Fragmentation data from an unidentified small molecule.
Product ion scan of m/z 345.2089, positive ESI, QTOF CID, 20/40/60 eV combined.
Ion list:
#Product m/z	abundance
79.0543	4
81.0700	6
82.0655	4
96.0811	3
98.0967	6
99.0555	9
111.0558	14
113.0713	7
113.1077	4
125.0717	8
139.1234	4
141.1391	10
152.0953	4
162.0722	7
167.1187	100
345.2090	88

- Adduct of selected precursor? [M+H]+
- Precursor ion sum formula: C19H26FN4O+
- Which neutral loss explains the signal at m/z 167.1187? C10H11FN2
- Formula: C19H25FN4O
- What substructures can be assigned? tertiary amine, urea, benzene ring, indole, pyrrolidine, aryl fluoride
- Connectivity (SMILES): CN1C2CCC1CN(C(=O)NCCc1c[nH]c3ccc(F)cc13)CC2
- So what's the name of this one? N-[2-(5-fluoro-1H-indol-3-yl)ethyl]-9-methyl-3,9-diazabicyclo[4.2.1]nonane-3-carboxamide
